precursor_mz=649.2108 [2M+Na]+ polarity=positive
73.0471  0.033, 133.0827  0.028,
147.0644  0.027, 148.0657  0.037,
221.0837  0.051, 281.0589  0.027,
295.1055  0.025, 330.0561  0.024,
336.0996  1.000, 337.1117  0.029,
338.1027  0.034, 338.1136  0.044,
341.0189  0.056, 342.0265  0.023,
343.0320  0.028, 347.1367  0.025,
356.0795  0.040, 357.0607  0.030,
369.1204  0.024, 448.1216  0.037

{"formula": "C13H19N3O4S", "precursor_ion": "C26H38N6NaO8S2+", "rdbe": "6", "groups": "carboxylic acid; sulfonamide; pyrrolidine; imidazole", "smiles": "C12(C(=O)O)CC(C)(CN1S(=O)(=O)c1c[nH]c(C(C)C)n1)C2", "instrument": "Bruker timsTOF Pro 2", "collision_energy": "40 eV", "ccs": "239.9"}
